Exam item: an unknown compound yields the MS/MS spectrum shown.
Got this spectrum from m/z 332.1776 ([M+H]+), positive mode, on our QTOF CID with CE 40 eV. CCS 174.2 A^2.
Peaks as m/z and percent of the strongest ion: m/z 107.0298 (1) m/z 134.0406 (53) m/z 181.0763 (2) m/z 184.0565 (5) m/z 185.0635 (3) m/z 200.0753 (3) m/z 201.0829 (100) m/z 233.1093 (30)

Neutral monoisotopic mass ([M+H]+): 332.1776 - 1.0073 = 331.1703 Da
Candidates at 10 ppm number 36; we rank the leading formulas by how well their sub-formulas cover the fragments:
C18H22FN3O2 +2.2 ppm, 99%
C11H19F2N9O +6.8 ppm, 99%
C13H25N5O3S +7.6 ppm, 72%
No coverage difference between C18H22FN3O2 and C11H19F2N9O was observed; formula = C18H22FN3O2 (+2.2 ppm, RDBE 9).
Peak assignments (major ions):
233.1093 C13H14FN2O+, loss of C5H9NO
201.0829 C12H10FN2+, loss of C6H13NO2
200.0753 C12H9FN2+, loss of C6H14NO2
184.0565 C12H7FN+, loss of C6H16N2O2
134.0406 C8H5FN+, loss of C10H18N2O2
Substructures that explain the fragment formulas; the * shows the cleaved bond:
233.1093 *C1CC(OC)CN1Cc1ccc(F)cc1C#N
201.0829 *C1CC(*)N(Cc2ccc(F)cc2C#N)C1
200.0753 *C1CC(*)N(Cc2ccc(F)cc2C#N)C1
134.0406 *Cc1ccc(F)cc1C#N
Result: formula C18H22FN3O2, SMILES COC1CC(C(=O)N2CCCC2)N(Cc2ccc(F)cc2C#N)C1
